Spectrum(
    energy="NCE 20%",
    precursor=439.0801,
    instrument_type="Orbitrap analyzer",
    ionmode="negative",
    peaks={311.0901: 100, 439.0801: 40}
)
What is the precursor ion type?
[M+Cl]-
Elemental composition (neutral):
C21H21FO5S
Identify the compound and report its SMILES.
c1ccc2sc(Cc3cc(C4OC(CO)C(O)C(O)C4O)ccc3F)cc2c1
What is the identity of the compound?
Ipragliflozin
